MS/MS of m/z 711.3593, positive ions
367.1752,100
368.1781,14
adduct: [2M+Na]+
formula: C18H24N4O3
fragments: 367.1752 C18H24N4NaO3+
instrument: Bruker timsTOF Pro 2
collision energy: 40 eV
ccs: 266.2
